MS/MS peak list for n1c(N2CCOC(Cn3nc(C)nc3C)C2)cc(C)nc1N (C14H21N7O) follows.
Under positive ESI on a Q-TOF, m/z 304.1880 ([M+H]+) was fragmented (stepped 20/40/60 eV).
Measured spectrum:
95.061 2
108.057 6
109.077 2
124.088 3
136.088 6
137.084 4
151.099 22
154.098 11
163.099 7
169.109 6
207.125 18
304.190 100
Collision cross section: 175.5
